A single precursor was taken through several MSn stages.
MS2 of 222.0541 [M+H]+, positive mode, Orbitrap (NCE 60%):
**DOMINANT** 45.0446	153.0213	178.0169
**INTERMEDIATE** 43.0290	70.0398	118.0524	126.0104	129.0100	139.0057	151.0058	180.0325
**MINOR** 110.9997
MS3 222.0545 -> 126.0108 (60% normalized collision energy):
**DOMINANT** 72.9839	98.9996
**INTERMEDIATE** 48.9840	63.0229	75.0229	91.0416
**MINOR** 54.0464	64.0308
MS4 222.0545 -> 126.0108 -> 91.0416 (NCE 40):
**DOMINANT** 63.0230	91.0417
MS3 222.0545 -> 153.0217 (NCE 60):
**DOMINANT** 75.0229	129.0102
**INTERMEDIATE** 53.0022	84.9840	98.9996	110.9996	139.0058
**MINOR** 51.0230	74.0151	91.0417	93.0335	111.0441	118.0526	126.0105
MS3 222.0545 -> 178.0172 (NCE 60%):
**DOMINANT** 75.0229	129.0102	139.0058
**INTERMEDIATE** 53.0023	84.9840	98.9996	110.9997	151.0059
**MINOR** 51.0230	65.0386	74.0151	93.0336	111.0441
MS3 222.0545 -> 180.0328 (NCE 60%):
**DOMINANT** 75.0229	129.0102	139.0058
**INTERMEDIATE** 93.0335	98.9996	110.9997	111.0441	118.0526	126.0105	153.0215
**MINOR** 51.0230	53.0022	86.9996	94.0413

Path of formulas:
C9H9ClN5+ -(C3H4N4)-> C6H5ClN+ -(Cl)-> C6H5N+
C9H9ClN5+ -(CH4N2)-> C8H5ClN3+
C9H9ClN5+ -(CH2N2)-> C8H7ClN3+
formula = C9H8ClN5
class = Aminotriazines
smiles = Nc1ncnc(Nc2ccc(Cl)cc2)n1
name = Chlorazanil
